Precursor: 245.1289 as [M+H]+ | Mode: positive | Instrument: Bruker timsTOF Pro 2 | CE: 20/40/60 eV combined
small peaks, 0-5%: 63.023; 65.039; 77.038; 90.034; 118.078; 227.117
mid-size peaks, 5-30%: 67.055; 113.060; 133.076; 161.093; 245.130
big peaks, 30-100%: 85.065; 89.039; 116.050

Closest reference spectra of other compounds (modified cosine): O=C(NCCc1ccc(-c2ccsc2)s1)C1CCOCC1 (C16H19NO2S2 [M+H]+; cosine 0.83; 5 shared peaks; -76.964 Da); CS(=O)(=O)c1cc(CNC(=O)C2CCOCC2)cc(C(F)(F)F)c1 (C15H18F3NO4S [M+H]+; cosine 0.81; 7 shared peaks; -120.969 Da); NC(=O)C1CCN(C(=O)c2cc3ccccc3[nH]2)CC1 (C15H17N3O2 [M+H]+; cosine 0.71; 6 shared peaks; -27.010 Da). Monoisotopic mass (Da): 244.1212. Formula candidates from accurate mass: C6H18ClFN6O (+0.6 ppm), C14H16N2O2 (+1.8 ppm), C13H21ClO2 (-5.7 ppm), C9H16F4N2O (+7.2 ppm), C7H13FN8O (+8.1 ppm); 12 CHNOPSFCl formulas within 10 ppm. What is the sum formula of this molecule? C14H16N2O2. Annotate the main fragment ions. 133.076 C8H9N2+, 116.050 C8H6N+, 113.060 C6H9O2+, 89.039 C7H5+, 85.065 C5H9O+, 67.055 C5H7+. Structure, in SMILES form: N#Cc1ccc(CNC(=O)C2CCOCC2)cc1.
